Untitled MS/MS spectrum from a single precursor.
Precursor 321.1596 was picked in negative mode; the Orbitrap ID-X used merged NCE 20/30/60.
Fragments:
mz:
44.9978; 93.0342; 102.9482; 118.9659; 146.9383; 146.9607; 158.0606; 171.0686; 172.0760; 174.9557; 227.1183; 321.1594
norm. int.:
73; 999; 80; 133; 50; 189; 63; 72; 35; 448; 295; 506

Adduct [M-H]- -> M = 321.1596 + 1.0073 = 322.1669 Da
Filtering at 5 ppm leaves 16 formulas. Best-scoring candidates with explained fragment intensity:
C13H19FN8O +0.9 ppm, 60%
C12H26N4O4S -1.9 ppm, 59%
C10H20F2N8O2 -2.6 ppm, 60%
C20H22N2O2 -3.9 ppm, 63%
C11H24FN6O2P -4.2 ppm, 59%
Tie-break: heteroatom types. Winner C20H22N2O2 (-3.9 ppm, RDBE 11); runner-up C10H20F2N8O2 needs more element kinds.
What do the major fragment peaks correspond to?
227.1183 C14H15N2O-, loss of C6H6O
172.0760 C11H10NO-, loss of C9H11NO
171.0686 C11H9NO-, loss of C9H12NO
158.0606 C10H8NO-, loss of C10H13NO
93.0342 C6H5O-, loss of C14H16N2O
Candidate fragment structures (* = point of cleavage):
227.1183 *CCCNCc1cc(=O)c2cc(C)ccc2[nH]1
172.0760 *Cc1cc(=O)c2cc(C)ccc2[nH]1
171.0686 *Cc1cc(=O)c2cc(C)ccc2[nH]1
158.0606 *c1cc(=O)c2cc(C)ccc2[nH]1
Result: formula C20H22N2O2, SMILES Cc1ccc2[nH]c(CNCCCOc3ccccc3)cc(=O)c2c1
